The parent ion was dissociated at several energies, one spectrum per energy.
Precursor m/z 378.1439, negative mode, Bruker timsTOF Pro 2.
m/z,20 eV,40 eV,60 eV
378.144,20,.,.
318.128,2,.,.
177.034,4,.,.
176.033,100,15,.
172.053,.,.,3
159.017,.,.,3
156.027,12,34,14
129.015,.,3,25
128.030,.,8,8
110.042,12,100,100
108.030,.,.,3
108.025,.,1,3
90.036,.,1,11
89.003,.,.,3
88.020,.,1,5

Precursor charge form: [M-H]-
Annotate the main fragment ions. 176.033 C7H5F3NO-; 156.027 C7H4F2NO-
What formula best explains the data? C19H20F3N3O2
Top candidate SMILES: c1cc(C(F)(F)F)cn(CC(=O)NCCN2CCc3ccccc3C2)c1=O
Name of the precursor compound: 2-[2-oxo-5-(trifluoromethyl)-1,2-dihydropyridin-1-yl]-N-[2-(1,2,3,4-tetrahydroisoquinolin-2-yl)ethyl]acetamide
